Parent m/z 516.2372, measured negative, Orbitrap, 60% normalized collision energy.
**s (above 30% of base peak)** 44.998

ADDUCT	[M+HCOO]-
CANDIDATE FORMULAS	C15H31F6N7O3 (-0.6 ppm), C23H38NO7P (+0.9 ppm), C26H29N7O2 (+1.5 ppm), C18H39ClFN7S2 (+1.9 ppm), C30H33NO4 (-4.2 ppm); 65 CHNOPSFCl formulas within 5 ppm
FORMULA	C26H29N7O2
SMILES	Cc1cc(C)cc(-n2ccn3c(CCCC(=O)N4CCN(c5ccccn5)CC4)nnc3c2=O)c1
